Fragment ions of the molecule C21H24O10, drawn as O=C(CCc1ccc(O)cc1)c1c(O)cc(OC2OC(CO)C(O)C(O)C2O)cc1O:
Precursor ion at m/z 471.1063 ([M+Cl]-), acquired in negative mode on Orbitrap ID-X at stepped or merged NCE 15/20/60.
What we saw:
**abundant (over 30%)** 435.1274 [C21H23O10-] / 273.0757 / 167.0344 [C8H7O4-]
**less abundant (5 to 30%)** 297.0752 / 191.0343 [C10H7O4-] / 179.0344 [C9H7O4-] / 125.0240 [C6H5O3-] / 123.0447 [C7H7O2-] / 119.0498 [C8H7O-] / 81.0341 [C5H5O-]
**low abundance (up to 5%)** 293.9757 / 209.0447 [C10H9O5-] / 181.0500 [C9H9O4-] / 93.0341 [C6H5O-] / 83.0135 [C4H3O2-]
